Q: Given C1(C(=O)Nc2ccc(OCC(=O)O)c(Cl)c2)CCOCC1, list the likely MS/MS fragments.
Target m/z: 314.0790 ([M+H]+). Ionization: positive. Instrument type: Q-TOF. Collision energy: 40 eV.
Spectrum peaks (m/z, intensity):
[67.055] 57 <C5H7+>
[85.065] 100 <C5H9O+>
[93.056] 4
[131.070] 2
[142.006] 61 <C6H5ClNO+>
[156.022] 5 <C7H7ClNO+>
[174.091] 3
[200.011] 22 <C8H7ClNO3+>
[202.027] 20 <C8H9ClNO3+>
[202.088] 2 <C12H12NO2+>
[233.104] 6
[237.056] 3
[296.071] 3 <C14H15ClNO4+>
